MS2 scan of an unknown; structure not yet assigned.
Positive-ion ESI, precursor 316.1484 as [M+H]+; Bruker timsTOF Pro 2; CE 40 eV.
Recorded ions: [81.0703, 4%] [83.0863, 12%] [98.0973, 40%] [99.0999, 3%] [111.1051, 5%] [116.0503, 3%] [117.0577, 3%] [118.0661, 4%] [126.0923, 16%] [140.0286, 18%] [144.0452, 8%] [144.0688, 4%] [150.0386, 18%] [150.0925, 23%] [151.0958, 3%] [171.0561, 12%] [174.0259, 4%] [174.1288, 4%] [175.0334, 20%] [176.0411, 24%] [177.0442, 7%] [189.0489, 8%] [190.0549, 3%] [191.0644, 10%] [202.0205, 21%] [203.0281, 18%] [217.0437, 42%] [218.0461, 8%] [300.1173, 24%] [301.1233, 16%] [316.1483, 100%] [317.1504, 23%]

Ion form [M+H]+; neutral M computed as 316.1484 - 1.0073 = 315.1411.
Candidate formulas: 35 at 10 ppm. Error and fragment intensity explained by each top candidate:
C17H21N3OS +1.9 ppm, 84%
C16H23ClFNO2 +3.1 ppm, 77%
C15H23FNO3P +3.7 ppm, 79%
Taking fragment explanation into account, C17H21N3OS ranks highest (+1.9 ppm; RDBE 9).
Consistent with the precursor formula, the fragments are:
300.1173 C16H18N3OS+, loss of CH4
217.0437 C11H9N2OS+, loss of C6H13N
202.0205 C10H6N2OS+, loss of C7H16N
176.0411 C9H8N2S+, loss of C8H14NO
175.0334 C9H7N2S+, loss of C8H15NO
140.0286 C5H6N3S+, loss of C12H16O
98.0973 C6H12N+, loss of C11H10N2OS
Solution: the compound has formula C17H21N3OS and SMILES CSc1ncc(C(=O)N2CCCCCC2)n1-c1ccccc1.
